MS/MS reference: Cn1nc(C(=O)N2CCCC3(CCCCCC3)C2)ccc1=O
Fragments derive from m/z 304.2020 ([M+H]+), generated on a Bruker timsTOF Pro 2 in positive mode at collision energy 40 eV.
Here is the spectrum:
TALL (>30%): 137.035 [C6H5N2O2+]
MEDIUM (5-30%): 95.013, 95.086 [C7H11+], 109.029, 109.041 [C5H5N2O+]
SHORT (<5%): 67.054 [C5H7+], 81.071 [C6H9+], 94.006, 109.101 [C8H13+], 154.062 [C6H8N3O2+], 166.062 [C7H8N3O2+]
